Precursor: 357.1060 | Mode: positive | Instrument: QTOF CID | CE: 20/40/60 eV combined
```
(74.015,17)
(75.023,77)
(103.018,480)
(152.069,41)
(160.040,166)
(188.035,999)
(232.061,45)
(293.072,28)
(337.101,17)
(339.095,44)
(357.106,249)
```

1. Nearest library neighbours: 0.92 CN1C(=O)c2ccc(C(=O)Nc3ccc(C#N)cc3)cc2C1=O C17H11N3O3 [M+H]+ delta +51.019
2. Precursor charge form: [M+H]+
3. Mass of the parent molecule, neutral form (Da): 356.0984
4. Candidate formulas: C16H15F3N2O4 (+0.9 ppm), C12H25N2O4PS2 (-1.7 ppm), C14H26ClO4PS (+2.6 ppm), C16H18F2N2O3S (-5.3 ppm), C16H16ClF3N4 (-8.0 ppm); 112 CHNOPSFCl formulas within 10 ppm
5. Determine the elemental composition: C16H15F3N2O4
6. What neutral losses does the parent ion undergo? H2O (water) to 339.095
7. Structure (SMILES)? CC1OCCN(C(=O)c2ccc3c(c2)C(=O)N(C)C3=O)C1C(F)(F)F
